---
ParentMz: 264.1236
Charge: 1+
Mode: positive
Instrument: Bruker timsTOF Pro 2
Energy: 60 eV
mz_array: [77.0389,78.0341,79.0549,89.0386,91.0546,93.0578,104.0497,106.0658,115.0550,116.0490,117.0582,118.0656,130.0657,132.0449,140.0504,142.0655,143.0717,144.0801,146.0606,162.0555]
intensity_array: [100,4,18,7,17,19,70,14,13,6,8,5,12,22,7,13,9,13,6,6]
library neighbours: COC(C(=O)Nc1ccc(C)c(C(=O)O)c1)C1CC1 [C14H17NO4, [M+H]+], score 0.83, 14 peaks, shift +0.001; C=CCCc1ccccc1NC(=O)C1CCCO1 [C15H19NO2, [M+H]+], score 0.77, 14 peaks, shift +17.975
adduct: [M+H]+
formula: C14H17NO4
fragments: 132.0449 C8H6NO+; 104.0497 C7H6N+; 93.0578 C6H7N+; 79.0549 C6H7+; 77.0389 C6H5+
diagnostic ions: 77.0389 = phenyl
smiles: C1C(OC)CC1C(=O)Nc1ccc(C)c(C(=O)O)c1
